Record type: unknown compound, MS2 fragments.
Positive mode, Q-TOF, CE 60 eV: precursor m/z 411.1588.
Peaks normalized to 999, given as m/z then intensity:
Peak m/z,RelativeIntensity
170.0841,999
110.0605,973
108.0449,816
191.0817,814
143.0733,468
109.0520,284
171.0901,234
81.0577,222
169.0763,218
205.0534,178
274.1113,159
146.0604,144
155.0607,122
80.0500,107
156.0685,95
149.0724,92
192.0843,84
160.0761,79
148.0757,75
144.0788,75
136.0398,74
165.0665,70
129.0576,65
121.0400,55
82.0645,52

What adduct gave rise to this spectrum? [M+H]+
Parent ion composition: C22H24ClN4O2+
What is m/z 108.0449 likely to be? C6H6NO+
What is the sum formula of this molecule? C22H23ClN4O2
double_bond_equivalents: 13
Which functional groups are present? amide, benzene ring, pyridine, pyrazole, aryl chloride
In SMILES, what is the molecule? Cn1c(C(=O)N2Cc3cnn(-c4ccccc4Cl)c3CC(C)(C)C2)cccc1=O
